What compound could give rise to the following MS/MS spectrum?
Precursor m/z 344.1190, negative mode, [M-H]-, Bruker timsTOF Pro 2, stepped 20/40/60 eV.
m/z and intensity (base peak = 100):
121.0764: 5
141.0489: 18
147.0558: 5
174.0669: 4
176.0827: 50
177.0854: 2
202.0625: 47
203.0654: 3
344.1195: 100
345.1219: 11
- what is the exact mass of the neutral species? 345.1259
- Assign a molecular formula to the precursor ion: C16H18N5O2S-
- Major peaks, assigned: 202.0625 C10H8N3O2-; 176.0827 C9H10N3O-; 141.0489 C6H9N2S-
- Composition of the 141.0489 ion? C6H9N2S-
- Which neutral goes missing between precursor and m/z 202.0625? C6H10N2S
- Empirical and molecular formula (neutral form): C16H19N5O2S
- Double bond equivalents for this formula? 10
- Present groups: amide, pyrazole, thiazole, pyrimidine
- SMILES: CCc1nc(NC(=O)Cc2c(C)nc3cc(=O)[nH]n3c2C)sc1C
